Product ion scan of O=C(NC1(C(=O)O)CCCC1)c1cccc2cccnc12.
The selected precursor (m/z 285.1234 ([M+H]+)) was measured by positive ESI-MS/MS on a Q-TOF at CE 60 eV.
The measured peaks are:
W (below 5%)	75.0230 [C6H3+] / 102.0339
M (5-30%)	77.0386 [C6H5+] / 101.0386 / 155.0608 [C10H7N2+] / 156.0447 [C10H6NO+]
S (above 30% of base peak)	128.0499 [C9H6N+]
CCS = 165.7
